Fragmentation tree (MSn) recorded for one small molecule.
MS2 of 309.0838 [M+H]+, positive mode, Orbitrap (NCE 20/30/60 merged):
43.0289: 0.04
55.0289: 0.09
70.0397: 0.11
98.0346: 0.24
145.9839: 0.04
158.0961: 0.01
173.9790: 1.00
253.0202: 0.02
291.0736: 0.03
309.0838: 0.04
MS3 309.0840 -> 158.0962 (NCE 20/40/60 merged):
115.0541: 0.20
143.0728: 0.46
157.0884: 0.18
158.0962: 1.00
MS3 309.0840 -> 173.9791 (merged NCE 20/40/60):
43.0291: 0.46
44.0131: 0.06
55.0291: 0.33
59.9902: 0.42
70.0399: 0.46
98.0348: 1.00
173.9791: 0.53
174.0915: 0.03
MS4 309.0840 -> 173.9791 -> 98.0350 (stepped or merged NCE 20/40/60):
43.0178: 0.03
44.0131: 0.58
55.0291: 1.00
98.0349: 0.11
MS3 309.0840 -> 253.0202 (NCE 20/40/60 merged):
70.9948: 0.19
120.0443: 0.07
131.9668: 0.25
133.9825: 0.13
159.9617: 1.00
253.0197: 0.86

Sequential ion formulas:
C13H17N4OS2+ -(C2H5N3OS2)-> C11H12N+
C13H17N4OS2+ -(C9H13N)-> C4H4N3OS2+
C13H17N4OS2+ -(C4H8)-> C9H9N4OS2+
FORMULA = C13H16N4OS2
SMILES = CCc1cccc(C)c1NC(=O)CSc1nnc(N)s1
